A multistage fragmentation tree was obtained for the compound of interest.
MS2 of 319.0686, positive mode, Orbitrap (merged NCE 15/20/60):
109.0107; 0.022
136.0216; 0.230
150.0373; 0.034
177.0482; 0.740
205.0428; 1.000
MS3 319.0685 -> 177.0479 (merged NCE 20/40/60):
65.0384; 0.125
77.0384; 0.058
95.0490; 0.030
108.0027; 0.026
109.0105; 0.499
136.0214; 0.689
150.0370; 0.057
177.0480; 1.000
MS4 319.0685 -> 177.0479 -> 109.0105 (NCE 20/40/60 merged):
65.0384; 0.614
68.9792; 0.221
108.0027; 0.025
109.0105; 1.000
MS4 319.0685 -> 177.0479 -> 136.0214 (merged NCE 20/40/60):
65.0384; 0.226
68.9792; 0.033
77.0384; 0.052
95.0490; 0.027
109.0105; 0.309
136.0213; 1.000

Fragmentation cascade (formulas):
C14H15N4OS2+ -(C5H6N2OS)-> C9H9N2S+ -(C2H3N)-> C7H6NS+
Question: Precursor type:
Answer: [M+H]+
Question: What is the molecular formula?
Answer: C14H14N4OS2
Question: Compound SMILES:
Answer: Cc1csc(NC(=O)CN(C)c2nc3ccccc3s2)n1
